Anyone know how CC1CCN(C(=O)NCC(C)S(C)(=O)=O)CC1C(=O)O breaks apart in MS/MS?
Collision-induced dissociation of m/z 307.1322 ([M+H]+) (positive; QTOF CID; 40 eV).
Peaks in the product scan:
81.070: 0.05 / 98.097: 1.00
108.081: 0.06 / 126.092: 0.14
138.059: 0.19 / 142.087: 0.72
144.102: 0.06 / 209.130: 0.04
